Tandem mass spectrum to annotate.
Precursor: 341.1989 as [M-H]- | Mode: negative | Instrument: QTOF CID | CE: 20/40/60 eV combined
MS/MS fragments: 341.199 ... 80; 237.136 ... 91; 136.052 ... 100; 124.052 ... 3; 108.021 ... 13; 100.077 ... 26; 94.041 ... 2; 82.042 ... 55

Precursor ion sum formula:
C19H25N4O2-
MS2 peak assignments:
237.136 C11H17N4O2-, 136.052 C6H6N3O-, 82.042 C3H4N3-
Assign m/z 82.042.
C3H4N3-
Q: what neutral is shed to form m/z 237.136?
C8H8
Suggest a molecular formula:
C19H26N4O2
SMILES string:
O=C(CCNC(=O)C(C)(C)C)Nc1ccnn1CCc1ccccc1
Exam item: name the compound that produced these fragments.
2,2-dimethyl-N-(2-{[1-(2-phenylethyl)-1H-pyrazol-5-yl]carbamoyl}ethyl)propanamide
